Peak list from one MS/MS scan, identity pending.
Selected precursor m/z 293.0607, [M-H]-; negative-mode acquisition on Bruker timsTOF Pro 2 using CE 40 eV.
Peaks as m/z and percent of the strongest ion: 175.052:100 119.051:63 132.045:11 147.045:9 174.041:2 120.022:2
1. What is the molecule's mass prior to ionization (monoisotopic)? 294.0674
2. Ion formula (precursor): C13H13N2O4S-
3. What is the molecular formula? C13H14N2O4S
4. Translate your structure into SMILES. O=C(Cc1noc2ccccc12)NC1CCS(=O)(=O)C1
